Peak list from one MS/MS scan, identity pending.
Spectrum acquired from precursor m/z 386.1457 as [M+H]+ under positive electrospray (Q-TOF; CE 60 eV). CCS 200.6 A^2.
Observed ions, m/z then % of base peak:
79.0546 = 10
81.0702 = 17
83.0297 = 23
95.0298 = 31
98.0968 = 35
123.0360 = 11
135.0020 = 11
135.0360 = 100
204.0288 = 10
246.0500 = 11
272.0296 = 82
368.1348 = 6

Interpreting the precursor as [M+H]+ gives M = 386.1457 - 1.0073, i.e. 385.1384 Da.
Of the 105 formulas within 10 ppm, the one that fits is C19H20FN5OS (+3.0 ppm, RDBE 12).
Diagnostic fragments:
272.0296 C13H7FN3OS+, loss of C6H14N2
246.0500 C12H9FN3S+, loss of C7H12N2O
98.0968 C6H12N+, loss of C13H9FN4OS
95.0298 C6H4F+, loss of C13H17N5OS
81.0702 C6H9+, loss of C13H12FN5OS
Suggested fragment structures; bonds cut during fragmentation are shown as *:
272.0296 *C(=O)c1nc(-c2cccs2)n(-c2ccc(F)cc2)n1
246.0500 *c1nc(-c2cccs2)n(-c2ccc(F)cc2)n1
95.0298 *c1ccc(F)cc1
Formula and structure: C19H20FN5OS; NCC1CCCCN1C(=O)c1nc(-c2cccs2)n(-c2ccc(F)cc2)n1
